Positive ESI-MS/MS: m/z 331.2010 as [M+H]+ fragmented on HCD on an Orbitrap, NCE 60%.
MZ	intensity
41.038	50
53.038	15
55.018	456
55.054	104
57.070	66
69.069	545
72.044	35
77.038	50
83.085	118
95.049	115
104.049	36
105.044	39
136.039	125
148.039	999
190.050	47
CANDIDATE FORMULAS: C19H26N2O3 (-1.9 ppm), C12H23FN8O2 (+2.8 ppm), C12H26N8OS (-4.0 ppm); 14 CHNOPSFCl formulas within 5 ppm
FORMULA: C19H26N2O3
FRAGMENTS: 148.039 C8H6NO2+, 136.039 C7H6NO2+, 83.085 C6H11+, 69.069 C5H9+, 55.018 C3H3O+
DIAGNOSTIC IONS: 77.038 = phenyl; 57.070 = butyl cation
SMILES: CC1CC(NC(=O)CCn2c(=O)oc3ccccc32)CC(C)(C)C1
NAME: 3-(2-oxo-1,3-benzoxazol-3(2H)-yl)-N-(3,3,5-trimethylcyclohexyl)propanamide
